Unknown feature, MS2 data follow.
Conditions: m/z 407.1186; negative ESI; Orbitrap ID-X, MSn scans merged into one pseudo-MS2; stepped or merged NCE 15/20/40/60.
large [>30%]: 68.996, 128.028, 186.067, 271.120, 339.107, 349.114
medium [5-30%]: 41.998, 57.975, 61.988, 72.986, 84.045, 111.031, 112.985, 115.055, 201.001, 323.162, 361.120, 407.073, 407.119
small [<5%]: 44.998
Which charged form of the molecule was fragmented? [M+Cl]-
Exact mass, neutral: 372.1508
Formula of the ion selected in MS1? C20H24ClN2O3S-
Annotated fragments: 115.055 C9H7-, 84.045 C4H6NO-, 57.975 CNS-, 41.998 CNO-
Label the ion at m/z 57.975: CNS-
What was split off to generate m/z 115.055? C11H17ClN2O3S
Which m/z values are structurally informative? 41.998 = cyanate
Composition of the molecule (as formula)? C20H24N2O3S
RDBE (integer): 10
Which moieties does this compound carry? sulfone; urea; benzene ring
Structure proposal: CC(CCc1ccccc1)NC(=O)N1CCS(=O)(=O)c2ccccc2C1
